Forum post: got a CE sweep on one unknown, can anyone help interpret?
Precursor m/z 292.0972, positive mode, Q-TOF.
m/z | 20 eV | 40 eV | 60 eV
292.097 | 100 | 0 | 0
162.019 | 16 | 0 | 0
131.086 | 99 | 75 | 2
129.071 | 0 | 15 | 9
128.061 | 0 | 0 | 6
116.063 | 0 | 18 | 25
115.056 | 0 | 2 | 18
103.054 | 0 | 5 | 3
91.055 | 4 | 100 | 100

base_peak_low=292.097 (C13H19NNaO3S+); base_peak_high=91.055 (C7H7+)
{"adduct": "[M+Na]+", "fragments": "162.019 C3H9NNaO3S+; 131.086 C10H11+; 116.063 C9H8+; 91.055 C7H7+", "formula": "C13H19NO3S", "smiles": "COCCS(=O)(=O)NC(c1ccccc1)C1CC1"}
